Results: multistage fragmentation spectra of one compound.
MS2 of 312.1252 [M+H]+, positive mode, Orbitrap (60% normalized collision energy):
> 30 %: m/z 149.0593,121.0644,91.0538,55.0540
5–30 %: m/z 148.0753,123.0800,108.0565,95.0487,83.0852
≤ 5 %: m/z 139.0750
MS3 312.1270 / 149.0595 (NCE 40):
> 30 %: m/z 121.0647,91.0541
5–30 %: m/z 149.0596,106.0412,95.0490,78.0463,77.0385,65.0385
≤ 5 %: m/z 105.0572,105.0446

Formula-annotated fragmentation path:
C15H22NO4S+, minus C6H13NO2S gives C9H9O2+
formula	C15H21NO4S
smiles	COc1ccc(C(=O)NS(=O)(=O)C2CCCCC2)c(C)c1
